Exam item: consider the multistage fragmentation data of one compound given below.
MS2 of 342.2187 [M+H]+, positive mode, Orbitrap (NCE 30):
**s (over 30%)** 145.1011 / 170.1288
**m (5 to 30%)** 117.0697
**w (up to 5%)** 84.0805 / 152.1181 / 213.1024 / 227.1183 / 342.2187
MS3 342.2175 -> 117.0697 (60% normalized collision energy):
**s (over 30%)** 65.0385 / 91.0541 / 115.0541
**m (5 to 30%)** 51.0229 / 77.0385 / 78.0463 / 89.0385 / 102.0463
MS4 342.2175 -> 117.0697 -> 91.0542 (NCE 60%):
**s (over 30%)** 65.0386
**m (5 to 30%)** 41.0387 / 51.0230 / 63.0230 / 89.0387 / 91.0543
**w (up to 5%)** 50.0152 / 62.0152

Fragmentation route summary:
C20H28N3O2+ -(C11H19N3O2)-> C9H9+ -(C2H2)-> C7H7+
formula	C20H27N3O2
smiles	Cc1ccccc1C1(C(=O)N2CCCC(N3CCNC3=O)C2)CCC1
